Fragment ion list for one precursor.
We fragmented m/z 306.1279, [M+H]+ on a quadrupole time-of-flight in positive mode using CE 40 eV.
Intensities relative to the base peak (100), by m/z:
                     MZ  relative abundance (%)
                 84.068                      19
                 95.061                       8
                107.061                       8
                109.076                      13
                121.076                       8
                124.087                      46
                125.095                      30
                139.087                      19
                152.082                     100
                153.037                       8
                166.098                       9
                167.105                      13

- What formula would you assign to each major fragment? 152.082 C7H10N3O+; 124.087 C6H10N3+; 109.076 C6H9N2+
- Peak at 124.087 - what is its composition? C6H10N3+
- Elemental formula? C15H19N3O2S
- Degrees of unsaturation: 8
- Top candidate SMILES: COc1ccc(SCC(=O)Nc2c(C)nn(C)c2C)cc1
